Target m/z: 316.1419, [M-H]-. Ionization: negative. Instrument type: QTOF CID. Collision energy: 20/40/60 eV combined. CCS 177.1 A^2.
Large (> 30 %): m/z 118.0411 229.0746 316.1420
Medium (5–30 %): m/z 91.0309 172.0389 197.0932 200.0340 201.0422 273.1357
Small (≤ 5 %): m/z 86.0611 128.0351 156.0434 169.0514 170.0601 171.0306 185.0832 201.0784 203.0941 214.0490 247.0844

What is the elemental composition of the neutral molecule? C15H19N5O3
Resolved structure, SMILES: CCC(NC(=O)c1ccc2nncn2c1)C(=O)N1CCOCC1
